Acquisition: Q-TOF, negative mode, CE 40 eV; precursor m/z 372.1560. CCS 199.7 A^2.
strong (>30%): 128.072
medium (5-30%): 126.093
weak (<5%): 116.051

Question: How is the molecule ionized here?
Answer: [M-H]-
Question: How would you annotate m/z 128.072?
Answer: C6H10NO2-
Question: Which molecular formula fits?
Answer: C19H23N3O5
Question: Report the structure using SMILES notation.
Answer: C1CCN(C(=O)CCCc2nc(-c3ccc(OC)cc3)no2)CC1C(=O)O
